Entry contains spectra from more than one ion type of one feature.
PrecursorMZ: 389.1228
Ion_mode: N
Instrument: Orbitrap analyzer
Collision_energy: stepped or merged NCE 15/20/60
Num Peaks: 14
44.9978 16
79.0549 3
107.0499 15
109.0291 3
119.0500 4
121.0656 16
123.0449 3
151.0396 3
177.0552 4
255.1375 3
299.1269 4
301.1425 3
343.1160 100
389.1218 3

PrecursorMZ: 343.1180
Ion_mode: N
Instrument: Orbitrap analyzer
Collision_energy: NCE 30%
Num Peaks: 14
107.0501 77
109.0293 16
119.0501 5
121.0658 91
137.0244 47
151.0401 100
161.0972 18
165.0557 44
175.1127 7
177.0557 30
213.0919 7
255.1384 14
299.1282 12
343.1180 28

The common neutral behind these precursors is 344.1246 from 389.1228 as [M+HCOO]-; 344.1253 from 343.1180 as [M-H]-.
Q: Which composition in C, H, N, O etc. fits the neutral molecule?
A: C19H20O6
Q: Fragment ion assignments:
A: from the [M-H]- precursor, 165.0557 C9H9O3-; 151.0401 C8H7O3-; 137.0244 C7H5O3-; 121.0658 C8H9O-; 107.0501 C7H7O-
Q: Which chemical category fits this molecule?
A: Organoheterocyclic compounds > Lactones > Gamma butyrolactones
Q: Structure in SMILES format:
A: CC1CC2(O)OC(=O)C3=C2C(CCC3)C12CC(c1ccoc1)OC2=O
